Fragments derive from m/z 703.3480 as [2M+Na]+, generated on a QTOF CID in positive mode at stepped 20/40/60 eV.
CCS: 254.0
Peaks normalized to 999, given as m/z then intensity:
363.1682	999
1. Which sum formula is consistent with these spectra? C20H24N2O3
